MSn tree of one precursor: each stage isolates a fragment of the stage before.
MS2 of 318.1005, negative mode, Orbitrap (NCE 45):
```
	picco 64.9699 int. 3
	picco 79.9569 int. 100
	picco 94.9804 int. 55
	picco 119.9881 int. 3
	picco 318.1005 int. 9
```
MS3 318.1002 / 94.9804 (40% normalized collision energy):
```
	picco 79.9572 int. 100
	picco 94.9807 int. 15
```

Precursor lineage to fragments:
C13H20NO6S-, minus C12H17NO3 gives CH3O3S-
- Adduct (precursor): [M-H]-
- Molecular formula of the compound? C13H21NO6S
- Output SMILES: COc1cc(OC)cc(N(CC)CC(O)CS(=O)(=O)O)c1
- Which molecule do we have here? DAOS
